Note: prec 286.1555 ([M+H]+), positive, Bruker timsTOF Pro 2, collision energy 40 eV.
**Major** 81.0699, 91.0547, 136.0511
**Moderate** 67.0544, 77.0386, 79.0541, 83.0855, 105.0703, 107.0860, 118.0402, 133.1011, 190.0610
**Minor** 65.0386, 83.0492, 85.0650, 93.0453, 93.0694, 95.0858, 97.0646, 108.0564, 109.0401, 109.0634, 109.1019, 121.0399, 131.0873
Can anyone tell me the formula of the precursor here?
C16H20N3O2+
Q: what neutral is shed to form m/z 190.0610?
C7H12
Give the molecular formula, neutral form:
C16H19N3O2
Annotation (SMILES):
O=c1[nH]cccc1-c1noc(C2CC2C2CCCCC2)n1
